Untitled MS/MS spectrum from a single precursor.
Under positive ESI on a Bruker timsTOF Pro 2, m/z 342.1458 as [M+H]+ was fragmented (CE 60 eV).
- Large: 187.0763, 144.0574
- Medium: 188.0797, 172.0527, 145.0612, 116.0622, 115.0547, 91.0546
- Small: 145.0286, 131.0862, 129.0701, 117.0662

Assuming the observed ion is [M+H]+, M is 342.1458 - 1.0073 = 341.1385 Da.
Candidate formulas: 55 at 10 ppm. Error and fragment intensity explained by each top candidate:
C15H20FN3O5 -0.5 ppm, 100%
C11H19N9O2S +0.8 ppm, 100%
C18H19N3O4 +2.8 ppm, 100%
C13H20ClN7O2 +5.3 ppm, 100%
C12H20N7O3P +5.9 ppm, 100%
Parsimony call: C18H19N3O4 (+2.8 ppm, RDBE 11) beats C15H20FN3O5, which covers the fragments equally but needs more heteroatom kinds.
Main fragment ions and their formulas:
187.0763 C12H11O2+, loss of C6H9N3O2
116.0622 C9H8+, loss of C9H12N3O4
115.0547 C9H7+, loss of C9H13N3O4
91.0546 C7H7+, loss of C11H13N3O4; benzyl/tropylium
Name: 3-(1,2,4-oxadiazol-3-yl)-4-[5-(propan-2-yl)-1-benzofuran-3-carbonyl]morpholine; Formula: C18H19N3O4; SMILES: CC(C)c1ccc2occ(C(=O)N3CCOCC3c3ncon3)c2c1
